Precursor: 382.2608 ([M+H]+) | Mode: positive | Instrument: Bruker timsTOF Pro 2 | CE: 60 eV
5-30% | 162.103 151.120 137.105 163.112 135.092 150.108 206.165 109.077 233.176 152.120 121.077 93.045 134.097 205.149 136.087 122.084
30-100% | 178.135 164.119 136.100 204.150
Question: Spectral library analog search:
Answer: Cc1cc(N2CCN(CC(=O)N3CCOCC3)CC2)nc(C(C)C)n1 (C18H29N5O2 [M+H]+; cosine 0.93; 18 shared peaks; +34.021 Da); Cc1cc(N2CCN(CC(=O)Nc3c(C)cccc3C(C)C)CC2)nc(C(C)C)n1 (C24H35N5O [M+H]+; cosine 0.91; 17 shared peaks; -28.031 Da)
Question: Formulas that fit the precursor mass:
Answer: C22H31N5O (+1.7 ppm), C18H36FNO6 (+2.2 ppm), C21H36ClN3O (-3.1 ppm), C18H39NO5S (-3.6 ppm), C22H36FNOS (+8.8 ppm); 23 CHNOPSFCl formulas within 10 ppm
Question: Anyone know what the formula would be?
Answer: C22H31N5O
Question: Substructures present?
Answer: amide, tertiary amine, benzene ring, piperazine, pyrimidine
Question: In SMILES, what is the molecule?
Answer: Cc1cc(N2CCN(CC(=O)Nc3cccc(C)c3C)CC2)nc(C(C)C)n1
